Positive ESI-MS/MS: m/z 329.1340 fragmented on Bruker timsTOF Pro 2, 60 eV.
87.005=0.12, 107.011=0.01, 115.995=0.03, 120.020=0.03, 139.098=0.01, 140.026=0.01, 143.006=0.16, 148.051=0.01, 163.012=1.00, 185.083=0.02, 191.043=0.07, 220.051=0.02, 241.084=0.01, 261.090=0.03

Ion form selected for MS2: [M+H]+. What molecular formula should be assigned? C13H15F3N6O. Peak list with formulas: 261.090 C11H10FN6O+; 191.043 C7H6F3N2O+; 163.012 C5H2F3N2O+; 143.006 C5HF2N2O+. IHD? 8. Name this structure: 1-ethyl-N-{5H,6H,7H,8H-[1,2,4]triazolo[4,3-a]pyridin-3-yl}-3-(trifluoromethyl)-1H-pyrazole-4-carboxamide. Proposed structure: CCn1cc(C(=O)Nc2nnc3n2CCCC3)c(C(F)(F)F)n1.
